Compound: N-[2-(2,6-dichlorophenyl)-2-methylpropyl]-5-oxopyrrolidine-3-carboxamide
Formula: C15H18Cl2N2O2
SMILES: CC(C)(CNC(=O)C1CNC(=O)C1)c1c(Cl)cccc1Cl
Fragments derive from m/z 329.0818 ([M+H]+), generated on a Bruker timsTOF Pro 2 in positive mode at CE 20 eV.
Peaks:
Tall (30-100%): m/z 183.1134 [C9H15N2O2+] 154.0869 [C8H12NO2+] 329.0827 [C15H19Cl2N2O2+]
Medium (5-30%): m/z 72.0806 [C4H10N+] 158.9766 129.0664 [C5H9N2O2+] 300.0553 [C14H16Cl2NO2+] 168.1138 100.0398 [C4H6NO2+] 166.0871 [C9H12NO2+] 112.0397 [C5H6NO2+]
Short (0-5%): m/z 84.0807 [C5H10N+] 210.1289 218.0505 [C10H14Cl2N+] 126.0918 [C7H12NO+]
